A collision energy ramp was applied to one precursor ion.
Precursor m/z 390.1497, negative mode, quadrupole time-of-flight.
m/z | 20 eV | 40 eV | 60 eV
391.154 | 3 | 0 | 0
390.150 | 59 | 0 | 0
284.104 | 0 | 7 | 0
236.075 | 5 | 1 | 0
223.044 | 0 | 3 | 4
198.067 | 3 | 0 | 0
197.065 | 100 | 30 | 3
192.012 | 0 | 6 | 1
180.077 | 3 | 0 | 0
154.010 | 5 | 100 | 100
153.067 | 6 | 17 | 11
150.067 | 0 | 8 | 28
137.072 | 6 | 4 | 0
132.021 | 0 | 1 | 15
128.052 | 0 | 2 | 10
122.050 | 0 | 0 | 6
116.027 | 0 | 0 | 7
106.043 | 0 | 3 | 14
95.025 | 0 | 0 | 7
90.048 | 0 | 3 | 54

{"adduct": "[M-H]-", "fragments": "197.065 C10H13O2S-, 150.067 C7H8N3O-, 132.021 C6H2N3O-, 128.052 C9H6N-, 90.048 C7H6-", "formula": "C19H25N3O4S", "smiles": "Cc1noc(C2CCCN(C(=O)Cc3ccc(S(=O)(=O)C(C)C)cc3)C2)n1"}
